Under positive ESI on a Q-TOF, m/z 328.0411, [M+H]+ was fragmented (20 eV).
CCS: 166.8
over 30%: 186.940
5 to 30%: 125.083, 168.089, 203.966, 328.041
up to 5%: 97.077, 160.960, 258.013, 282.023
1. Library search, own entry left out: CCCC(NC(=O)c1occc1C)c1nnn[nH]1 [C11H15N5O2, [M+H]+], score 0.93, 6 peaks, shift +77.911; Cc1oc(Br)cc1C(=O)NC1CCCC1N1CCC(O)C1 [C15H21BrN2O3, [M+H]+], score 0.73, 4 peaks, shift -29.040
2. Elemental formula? C11H14BrN5O2
3. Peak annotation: 203.966 C6H7BrNO2+; 186.940 C6H4BrO2+; 125.083 C5H9N4+
4. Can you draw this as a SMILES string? CCCC(NC(=O)c1oc(Br)cc1C)c1nnn[nH]1
